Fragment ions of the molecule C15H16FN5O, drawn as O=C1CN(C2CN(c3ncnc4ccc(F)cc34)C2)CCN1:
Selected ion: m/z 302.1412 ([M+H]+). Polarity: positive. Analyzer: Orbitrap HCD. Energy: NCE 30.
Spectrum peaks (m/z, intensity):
strong:
176.062 [C9H7FN3+] 302.141 [C15H17FN5O+]
medium:
82.065 [C5H8N+] 85.076 [C4H9N2+] 111.092 [C6H11N2+] 113.071 [C5H9N2O+] 139.086 [C7H11N2O+] 202.077 [C11H9FN3+] 260.107 [C13H13FN4O+] 274.146 [C14H17FN5+]
weak:
44.049 [C2H6N+] 83.060 [C4H7N2+] 87.091 [C4H11N2+] 163.066 164.062 [C8H7FN3+] 190.077 [C10H9FN3+]
